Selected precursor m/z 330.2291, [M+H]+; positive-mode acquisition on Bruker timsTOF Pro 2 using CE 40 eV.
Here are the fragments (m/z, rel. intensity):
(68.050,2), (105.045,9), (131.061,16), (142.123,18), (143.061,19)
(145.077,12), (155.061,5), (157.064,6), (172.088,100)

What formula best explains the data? C18H27N5O. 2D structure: Cn1cc(CNCC2CCN(CCO)CC2)c(-c2cccnc2)n1.
